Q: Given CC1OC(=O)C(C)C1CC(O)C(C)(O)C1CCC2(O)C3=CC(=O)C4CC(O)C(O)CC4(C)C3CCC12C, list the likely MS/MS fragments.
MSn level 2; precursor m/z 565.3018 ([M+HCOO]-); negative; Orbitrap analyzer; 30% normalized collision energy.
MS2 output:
565.301/8
519.295/100
319.191/20
301.181/4
199.097/54
155.108/10
87.045/14
44.998/42
